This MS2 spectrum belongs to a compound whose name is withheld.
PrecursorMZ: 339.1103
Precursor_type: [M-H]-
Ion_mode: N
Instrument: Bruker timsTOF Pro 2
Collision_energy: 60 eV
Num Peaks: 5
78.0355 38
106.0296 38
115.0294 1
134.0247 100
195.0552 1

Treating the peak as [M-H]- leaves a neutral of 339.1103 + 1.0073 = 340.1176 Da.
10 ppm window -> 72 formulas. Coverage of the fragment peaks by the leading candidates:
C10H16N10O2S -0.8 ppm, 100%
C17H16N4O4 +1.2 ppm, 100%
C15H21N2O5P -3.6 ppm, 100%
C16H21ClN2O4 -4.1 ppm, 100%
Coverage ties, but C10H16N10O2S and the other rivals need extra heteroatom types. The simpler C17H16N4O4 is right (+1.2 ppm; RDBE 12).
Identify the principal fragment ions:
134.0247 C7H4NO2-, loss of C10H11N3O2
106.0296 C6H4NO-, loss of C11H11N3O3
78.0355 C5H4N-, loss of C12H11N3O4
Annotated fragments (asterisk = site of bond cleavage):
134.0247 *Oc1ccc(NC(*)=O)cc1
106.0296 *Nc1ccc(O*)cc1
These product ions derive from COC(=O)COc1ccc(NC(=O)c2ccc3c(c2)nnn3C)cc1, molecular formula C17H16N4O4.
